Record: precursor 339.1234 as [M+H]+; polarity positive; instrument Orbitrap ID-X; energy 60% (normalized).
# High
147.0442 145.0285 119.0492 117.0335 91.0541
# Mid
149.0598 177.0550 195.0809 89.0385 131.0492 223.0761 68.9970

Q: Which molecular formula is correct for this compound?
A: C20H18O5
Q: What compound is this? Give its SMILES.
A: COc1cc(C=CC(=O)CC(=O)C=Cc2ccc(O)cc2)ccc1O
Q: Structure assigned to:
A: Demethoxycurcumin
